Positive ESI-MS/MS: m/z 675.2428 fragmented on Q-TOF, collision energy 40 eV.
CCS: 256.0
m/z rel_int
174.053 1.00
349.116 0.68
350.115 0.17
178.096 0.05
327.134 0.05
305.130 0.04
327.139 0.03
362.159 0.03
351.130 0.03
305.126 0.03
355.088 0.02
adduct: [2M+Na]+
formula: C18H18N2O4
smiles: Cc1cc(C)nc(C(=O)N2CCOc3ccccc3C2C(=O)O)c1
